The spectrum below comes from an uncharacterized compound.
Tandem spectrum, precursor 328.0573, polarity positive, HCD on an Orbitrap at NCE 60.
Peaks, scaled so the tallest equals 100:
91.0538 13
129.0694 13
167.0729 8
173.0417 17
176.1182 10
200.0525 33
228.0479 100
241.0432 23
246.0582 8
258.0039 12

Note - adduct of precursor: [M+H]+. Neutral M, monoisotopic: 327.0500. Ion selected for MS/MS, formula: C16H14N3OS2+. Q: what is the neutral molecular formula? C16H13N3OS2. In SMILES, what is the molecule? CC1=Nn2c(nc3cc(-c4ccc(C)cc4)sc3c2=O)SC1. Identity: 3-methyl-8-(4-methylphenyl)-2H,6H-thieno[3',2':4,5]pyrimido[2,1-b][1,3,4]thiadiazin-6-one.
